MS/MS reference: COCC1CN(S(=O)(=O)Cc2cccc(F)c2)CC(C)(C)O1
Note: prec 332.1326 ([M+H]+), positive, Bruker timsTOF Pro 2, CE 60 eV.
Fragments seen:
-----
m/z=83.0301, y=273
m/z=84.0810, y=456, ann=C5H10N+
m/z=109.0450, y=1000, ann=C7H6F+
m/z=109.0483, y=554
-----
